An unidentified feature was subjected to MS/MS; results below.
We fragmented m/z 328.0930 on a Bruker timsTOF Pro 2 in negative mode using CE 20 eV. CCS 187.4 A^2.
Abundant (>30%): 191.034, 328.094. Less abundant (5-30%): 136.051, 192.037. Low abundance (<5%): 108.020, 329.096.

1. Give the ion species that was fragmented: [M-H]-
2. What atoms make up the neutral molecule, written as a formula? C17H16FN3OS
3. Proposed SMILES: CCn1cc(NC(=O)c2cc(-c3ccc(F)cc3)c(C)s2)cn1
